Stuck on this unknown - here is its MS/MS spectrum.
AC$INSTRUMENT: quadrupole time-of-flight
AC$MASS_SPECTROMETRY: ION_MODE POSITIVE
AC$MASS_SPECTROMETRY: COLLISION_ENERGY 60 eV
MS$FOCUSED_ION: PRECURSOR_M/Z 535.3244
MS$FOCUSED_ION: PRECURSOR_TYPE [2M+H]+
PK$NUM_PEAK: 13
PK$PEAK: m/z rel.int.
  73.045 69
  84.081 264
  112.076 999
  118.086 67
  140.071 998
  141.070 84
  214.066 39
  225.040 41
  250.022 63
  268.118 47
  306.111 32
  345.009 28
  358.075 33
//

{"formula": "C13H21N3O3", "smiles": "C1(C)CC(=O)NCCN1C(=O)CN1CCCCC1=O"}
